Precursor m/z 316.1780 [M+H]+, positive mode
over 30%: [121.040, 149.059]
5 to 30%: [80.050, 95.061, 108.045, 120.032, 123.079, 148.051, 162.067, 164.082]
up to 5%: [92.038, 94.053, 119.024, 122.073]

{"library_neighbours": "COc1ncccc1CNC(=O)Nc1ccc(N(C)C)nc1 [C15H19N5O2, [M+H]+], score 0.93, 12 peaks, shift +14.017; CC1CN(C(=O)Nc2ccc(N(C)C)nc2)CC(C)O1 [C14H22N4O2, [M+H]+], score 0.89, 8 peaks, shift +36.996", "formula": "C16H21N5O2", "fragments": "164.082 C8H10N3O+, 162.067 C8H8N3O+, 148.051 C7H6N3O+, 121.040 C6H5N2O+, 95.061 C5H7N2+", "smiles": "CCOc1ncccc1CNC(=O)Nc1ccc(N(C)C)nc1", "instrument": "Bruker timsTOF Pro 2", "collision_energy": "60 eV", "ccs": "183.3"}
